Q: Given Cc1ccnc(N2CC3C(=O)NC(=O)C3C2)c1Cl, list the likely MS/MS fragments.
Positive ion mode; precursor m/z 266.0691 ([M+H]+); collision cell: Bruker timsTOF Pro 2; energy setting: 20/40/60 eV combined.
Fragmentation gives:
266.0694 1.00 / 155.0374 0.91 / 143.0374 0.27 / 126.0112 0.23 / 90.0343 0.08 / 193.0527 0.08 / 124.0399 0.06 / 94.0294 0.06 / 99.0003 0.06 / 119.0609 0.05 / 221.0483 0.03 / 92.0499 0.03 / 128.0268 0.03 / 112.0399 0.03
CCS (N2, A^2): 154.2
